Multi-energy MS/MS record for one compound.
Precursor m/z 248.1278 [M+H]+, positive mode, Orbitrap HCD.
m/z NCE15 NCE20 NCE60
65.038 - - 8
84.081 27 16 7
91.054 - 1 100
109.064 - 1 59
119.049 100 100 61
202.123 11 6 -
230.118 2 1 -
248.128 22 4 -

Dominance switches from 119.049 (C8H7O+) to 91.054 (C7H7+) across the collision energy range.
fragments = 202.123 C13H16NO+, 119.049 C8H7O+, 91.054 C7H7+, 84.081 C5H10N+
formula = C14H17NO3
name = 1-(3-METHYLBENZOYL)PIPERIDINE-2-CARBOXYLIC ACID
smiles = Cc1cccc(C(=O)N2CCCCC2C(=O)O)c1
